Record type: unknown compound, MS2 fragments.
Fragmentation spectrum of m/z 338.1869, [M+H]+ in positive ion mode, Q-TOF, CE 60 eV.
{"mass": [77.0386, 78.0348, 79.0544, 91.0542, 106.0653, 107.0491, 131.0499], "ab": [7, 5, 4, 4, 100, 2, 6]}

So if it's [M+H]+, the molecule itself is 338.1869 - 1.0073 = 337.1796 Da.
Accurate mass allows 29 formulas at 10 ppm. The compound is C20H23N3O2 (+1.8 ppm, 11 rings plus double bonds).
Taking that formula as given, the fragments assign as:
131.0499 C9H7O+, loss of C11H17N3O
106.0653 C7H8N+, loss of C13H16N2O2
91.0542 C7H7+, loss of C13H17N3O2; benzyl/tropylium
79.0544 C6H7+, loss of C14H17N3O2
78.0348 C5H4N+, loss of C15H20N2O2
77.0386 C6H5+, loss of C14H19N3O2; phenyl
Substructures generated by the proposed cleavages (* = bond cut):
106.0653 *CCc1ccncc1
79.0544 *c1ccccc1*
78.0348 *c1ccncc1
77.0386 *c1ccccc1*
Identification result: 3-{3,4-dihydrospiro[1-benzopyran-2,1'-cyclobutan]-4-yl}-1-[2-(pyridin-4-yl)ethyl]urea (C20H23N3O2) with SMILES c12ccccc1C(NC(=O)NCCc1ccncc1)CC1(CCC1)O2.
